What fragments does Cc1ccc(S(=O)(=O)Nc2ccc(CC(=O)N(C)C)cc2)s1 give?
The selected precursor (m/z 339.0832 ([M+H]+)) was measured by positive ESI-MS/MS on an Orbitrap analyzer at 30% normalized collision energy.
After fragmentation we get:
big peaks (above 30% of base peak): m/z 46.0651 [C2H8N+]; 72.0442 [C3H6NO+]; 106.0650 [C7H8N+]; 132.0443 [C8H6NO+]; 178.1101 [C10H14N2O+]; 266.0303 [C12H12NO2S2+]; 339.0826 [C15H19N2O3S2+]
mid-size peaks (5-30%): m/z 107.0490; 160.9726 [C5H5O2S2+]; 177.1022 [C10H13N2O+]; 202.0685
small peaks (below 5%): m/z 275.1215
